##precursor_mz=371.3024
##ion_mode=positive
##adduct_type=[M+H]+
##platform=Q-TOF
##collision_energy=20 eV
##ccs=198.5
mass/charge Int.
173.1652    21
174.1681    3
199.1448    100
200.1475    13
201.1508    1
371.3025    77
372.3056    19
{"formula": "C19H38N4O3", "smiles": "CC(C)CN1CCOC(CNC(=O)NCC2CN(CC(C)C)CCO2)C1"}
